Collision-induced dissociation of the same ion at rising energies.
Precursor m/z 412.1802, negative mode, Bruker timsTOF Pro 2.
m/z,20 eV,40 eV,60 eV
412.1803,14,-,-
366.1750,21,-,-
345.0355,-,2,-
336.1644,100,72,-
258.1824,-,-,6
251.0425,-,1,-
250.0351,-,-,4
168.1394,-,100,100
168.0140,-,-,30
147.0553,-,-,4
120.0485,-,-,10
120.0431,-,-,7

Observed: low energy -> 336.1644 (C18H26NO3S-) base peak; high energy -> 168.1394 (C10H18NO-) base peak.
adduct: [M+HCOO]-
formula: C19H29NO4S
smiles: CC(CC(=O)NCc1ccc(S(=O)(=O)CCO)cc1)C1CCCCC1
